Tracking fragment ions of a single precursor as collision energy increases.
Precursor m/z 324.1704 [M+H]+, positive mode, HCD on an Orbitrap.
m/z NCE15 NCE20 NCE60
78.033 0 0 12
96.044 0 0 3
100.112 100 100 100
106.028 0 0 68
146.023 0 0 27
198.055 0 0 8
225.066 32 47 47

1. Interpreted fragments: 225.066 C13H9N2O2+; 146.023 C8H4NO2+; 106.028 C6H4NO+; 100.112 C6H14N+; 78.033 C5H4N+
2. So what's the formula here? C19H21N3O2
3. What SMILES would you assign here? CC1CCN(C(=O)c2ccccc2NC(=O)c2cccnc2)CC1
4. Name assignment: N-{2-[(4-methyl-1-piperidinyl)carbonyl]phenyl}nicotinamide
